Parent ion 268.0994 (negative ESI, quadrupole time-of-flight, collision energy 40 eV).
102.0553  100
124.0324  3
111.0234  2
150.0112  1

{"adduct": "[M-H]-", "formula": "C13H16FNO4", "fragments": "102.0553 C4H8NO2-", "smiles": "COc1ccc(CC(=O)NC(C)(C)C(=O)O)cc1F"}
